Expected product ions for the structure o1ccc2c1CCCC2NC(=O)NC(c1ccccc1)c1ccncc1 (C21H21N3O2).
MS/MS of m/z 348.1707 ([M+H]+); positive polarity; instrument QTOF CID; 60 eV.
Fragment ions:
high (> 30 %): m/z 77.039 [C6H5+],91.055 [C7H7+],103.055 [C8H7+],121.065 [C8H9O+],167.074 [C12H9N+],169.089 [C12H11N+],183.092 [C12H11N2+]
mid (5–30 %): m/z 168.080 [C12H10N+]
CCS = 190.7
